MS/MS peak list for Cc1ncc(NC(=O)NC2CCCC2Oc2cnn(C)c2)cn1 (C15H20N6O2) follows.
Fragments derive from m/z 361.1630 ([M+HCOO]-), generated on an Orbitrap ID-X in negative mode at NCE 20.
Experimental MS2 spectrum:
108.0563 (100, C5H6N3-), 315.1553 (32), 217.1091 (8, C11H13N4O-)
